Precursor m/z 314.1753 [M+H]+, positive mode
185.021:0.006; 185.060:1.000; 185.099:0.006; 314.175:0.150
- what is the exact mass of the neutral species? 313.1678
- Which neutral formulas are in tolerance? C11H25ClFN5O2 (-0.2 ppm), C19H23NO3 (+0.7 ppm), C12H29ClN3O2P (-1.8 ppm); 14 CHNOPSFCl formulas within 5 ppm
- Molecular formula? C19H23NO3
- How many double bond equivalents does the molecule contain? 9
- Best-matching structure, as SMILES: COCC1CCN(C(=O)c2ccc3ccc(OC)cc3c2)CC1
- Which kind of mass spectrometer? Orbitrap ID-X
- CE: NCE 20
